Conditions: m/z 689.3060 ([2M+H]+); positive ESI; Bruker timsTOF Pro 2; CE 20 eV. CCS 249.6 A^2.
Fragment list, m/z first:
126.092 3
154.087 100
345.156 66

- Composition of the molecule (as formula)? C17H20N4O4
- What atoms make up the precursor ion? C34H41N8O8+
- Fragment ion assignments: 345.156 C17H21N4O4+, 154.087 C8H12NO2+
- Does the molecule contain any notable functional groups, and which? ester, amide, lactam, methoxy, benzene ring, pyrazole
- Resolved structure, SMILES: COC(=O)c1n[nH]c2ccc(NC(=O)CN3CCCCCC3=O)cc12
